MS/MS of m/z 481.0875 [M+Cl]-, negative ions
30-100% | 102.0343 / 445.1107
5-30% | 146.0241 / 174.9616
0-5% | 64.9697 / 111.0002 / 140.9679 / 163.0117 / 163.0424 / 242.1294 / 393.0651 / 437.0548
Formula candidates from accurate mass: C21H29Cl2O4P (+0.1 ppm), C21H23ClN4O3S (+0.4 ppm), C18H18N6O8 (-1.1 ppm), C10H23Cl2F3N8O4 (+2.1 ppm), C20H12F2N10O (+3.9 ppm); 163 CHNOPSFCl formulas within 5 ppm. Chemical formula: C21H23ClN4O3S. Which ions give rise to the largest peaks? 445.1107 C21H22ClN4O3S-. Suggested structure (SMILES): O=c1c2ccccc2c(CNS(=O)(=O)c2cccc(Cl)c2)nn1CCN1CCCC1. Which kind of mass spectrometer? Orbitrap ID-X. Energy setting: stepped or merged NCE 15/20/60.
